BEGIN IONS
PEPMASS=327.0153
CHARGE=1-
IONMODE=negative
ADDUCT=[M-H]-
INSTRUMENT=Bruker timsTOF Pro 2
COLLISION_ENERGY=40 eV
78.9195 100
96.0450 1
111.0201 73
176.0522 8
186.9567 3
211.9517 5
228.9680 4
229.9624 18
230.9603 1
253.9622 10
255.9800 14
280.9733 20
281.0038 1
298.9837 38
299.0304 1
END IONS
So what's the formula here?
C13H14BrFN2O2
Can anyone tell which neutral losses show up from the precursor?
C2H4 (ethylene) to 298.9837
Unsaturation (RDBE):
7
Please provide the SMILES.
Cc1c(Br)cc(F)cc1C(=O)NC1(C(N)=O)CCC1
